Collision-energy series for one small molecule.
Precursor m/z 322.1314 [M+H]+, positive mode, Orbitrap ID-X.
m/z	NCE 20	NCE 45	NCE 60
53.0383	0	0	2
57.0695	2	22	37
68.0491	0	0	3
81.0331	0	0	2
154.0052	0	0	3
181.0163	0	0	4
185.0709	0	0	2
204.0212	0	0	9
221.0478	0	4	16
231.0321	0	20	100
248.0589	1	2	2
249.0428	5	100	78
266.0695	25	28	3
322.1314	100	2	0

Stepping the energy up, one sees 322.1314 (C16H21ClN3O2+) lose its lead to 231.0321 (C12H8ClN2O+).
Fragments	266.0695 C12H13ClN3O2+; 249.0428 C12H10ClN2O2+; 231.0321 C12H8ClN2O+; 221.0478 C11H10ClN2O+; 57.0695 C4H9+
Formula	C16H20ClN3O2
Smiles	CC(C)(C)NC(=O)C1CCN(c2nc3ccc(Cl)cc3o2)C1
